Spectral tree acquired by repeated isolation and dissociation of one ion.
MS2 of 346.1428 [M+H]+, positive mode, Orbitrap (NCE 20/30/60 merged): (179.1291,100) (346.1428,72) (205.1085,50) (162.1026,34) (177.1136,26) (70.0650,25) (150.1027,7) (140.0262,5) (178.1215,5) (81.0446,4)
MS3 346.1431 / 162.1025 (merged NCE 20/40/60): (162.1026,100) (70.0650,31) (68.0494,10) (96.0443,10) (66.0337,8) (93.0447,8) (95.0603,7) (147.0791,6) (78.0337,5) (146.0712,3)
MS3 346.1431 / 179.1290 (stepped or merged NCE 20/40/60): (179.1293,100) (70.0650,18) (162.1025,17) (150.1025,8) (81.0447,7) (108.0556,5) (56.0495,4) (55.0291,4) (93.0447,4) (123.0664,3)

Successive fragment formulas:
C17H21ClN5O+, minus C8H9ClN2O gives C9H12N3+
C17H21ClN5O+, minus C8H6ClNO gives C9H15N4+
formula: C17H20ClN5O
smiles: c1(N2CCCC2)nccc(CNC(=O)Nc2ccc(C)cc2Cl)n1
